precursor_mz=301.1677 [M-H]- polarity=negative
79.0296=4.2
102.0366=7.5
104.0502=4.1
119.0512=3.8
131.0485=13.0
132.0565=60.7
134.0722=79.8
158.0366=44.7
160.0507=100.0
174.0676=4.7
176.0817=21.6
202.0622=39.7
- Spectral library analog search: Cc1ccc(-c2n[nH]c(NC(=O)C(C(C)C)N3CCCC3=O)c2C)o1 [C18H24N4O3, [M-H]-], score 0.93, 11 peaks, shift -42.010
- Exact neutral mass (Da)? 302.1743
- Candidate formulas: C11H25F3N4S (-0.7 ppm), C16H22N4O2 (+2.3 ppm), C10H24F2N4O4 (-5.2 ppm); 16 CHNOPSFCl formulas within 10 ppm
- Write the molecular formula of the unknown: C16H22N4O2
- Annotate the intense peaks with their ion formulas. 158.0366 C8H4N3O-, 79.0296 C4H3N2-
- SMILES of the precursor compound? CC1(C)CN(CC(=O)Nc2[nH]nc(-c3ccc(C)o3)c2C)C1
- Molecule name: 2-(3,3-dimethylazetidin-1-yl)-N-[4-methyl-3-(5-methylfuran-2-yl)-1H-pyrazol-5-yl]acetamide
- Which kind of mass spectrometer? Bruker timsTOF Pro 2
- Collision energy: 60 eV
- Collision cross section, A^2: 183.2
